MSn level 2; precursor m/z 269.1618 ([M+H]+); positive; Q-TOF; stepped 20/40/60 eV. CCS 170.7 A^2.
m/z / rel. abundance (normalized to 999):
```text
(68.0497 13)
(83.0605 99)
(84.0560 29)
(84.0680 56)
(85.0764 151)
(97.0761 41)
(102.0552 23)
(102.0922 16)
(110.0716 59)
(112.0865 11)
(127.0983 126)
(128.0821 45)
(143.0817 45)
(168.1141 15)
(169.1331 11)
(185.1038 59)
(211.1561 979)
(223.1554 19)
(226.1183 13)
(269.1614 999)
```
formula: C12H20N4O3
smiles: CC(C)(C)c1nc(N2CCN(C(=O)CO)CC2)no1
